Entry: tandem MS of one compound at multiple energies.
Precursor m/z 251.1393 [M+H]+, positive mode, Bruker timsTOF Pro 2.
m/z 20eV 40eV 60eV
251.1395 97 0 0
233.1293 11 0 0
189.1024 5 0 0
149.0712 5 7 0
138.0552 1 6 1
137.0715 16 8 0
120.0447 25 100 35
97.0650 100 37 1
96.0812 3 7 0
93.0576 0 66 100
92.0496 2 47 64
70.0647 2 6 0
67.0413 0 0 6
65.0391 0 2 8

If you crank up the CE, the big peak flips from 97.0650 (C6H9O+) to 93.0576 (C6H7N+).
Q: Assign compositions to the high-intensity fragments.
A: 233.1293 C13H17N2O2+; 137.0715 C7H9N2O+; 120.0447 C7H6NO+; 97.0650 C6H9O+; 93.0576 C6H7N+; 92.0496 C6H6N+
Q: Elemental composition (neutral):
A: C13H18N2O3
Q: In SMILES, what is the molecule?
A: O=C(Cc1cccnc1)NCC1(O)CCOC1C
Q: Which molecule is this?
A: N-[(3-hydroxy-2-methyloxolan-3-yl)methyl]-2-(pyridin-3-yl)acetamide
